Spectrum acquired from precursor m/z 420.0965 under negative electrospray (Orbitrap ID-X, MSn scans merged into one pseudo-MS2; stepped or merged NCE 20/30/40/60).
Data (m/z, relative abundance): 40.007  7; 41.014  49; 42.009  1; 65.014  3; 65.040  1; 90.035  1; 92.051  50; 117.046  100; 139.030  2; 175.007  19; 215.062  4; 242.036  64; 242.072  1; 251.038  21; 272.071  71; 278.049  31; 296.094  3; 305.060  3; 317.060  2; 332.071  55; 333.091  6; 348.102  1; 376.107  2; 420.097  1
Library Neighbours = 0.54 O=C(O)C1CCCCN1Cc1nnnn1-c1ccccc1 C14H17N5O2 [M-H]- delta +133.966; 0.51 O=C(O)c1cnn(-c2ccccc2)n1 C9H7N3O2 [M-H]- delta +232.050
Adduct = [M-H]-
Formula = C20H16ClN7O2
Smiles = c1(-n2nnnc2-c2cnc(N(C)CC(=O)O)nc2-c2ccc(Cl)cc2)ccccc1
Name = [[4-(4-chlorophenyl)-5-(1-phenyl-1H-tetraazol-5-yl)-2-pyrimidinyl](methyl)amino]acetic acid
